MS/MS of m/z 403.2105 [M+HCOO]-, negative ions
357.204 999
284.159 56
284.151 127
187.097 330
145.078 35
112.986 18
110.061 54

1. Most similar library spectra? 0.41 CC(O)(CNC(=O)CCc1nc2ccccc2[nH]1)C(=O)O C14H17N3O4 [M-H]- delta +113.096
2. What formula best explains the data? C18H26N6O2
3. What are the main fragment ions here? 357.204 C18H25N6O2-; 284.151 C15H18N5O-; 110.061 C6H8NO-
4. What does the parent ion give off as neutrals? CH2O2 (formic acid from the adduct) to 357.204
5. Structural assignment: CNC(=O)CC1(O)CCCN(Cc2nnnn2-c2c(C)cccc2C)C1
6. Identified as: 2-(1-{[1-(2,6-dimethylphenyl)-1H-1,2,3,4-tetrazol-5-yl]methyl}-3-hydroxypiperidin-3-yl)-N-methylacetamide
7. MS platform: Bruker timsTOF Pro 2
8. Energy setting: 20 eV
9. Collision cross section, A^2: 189.2
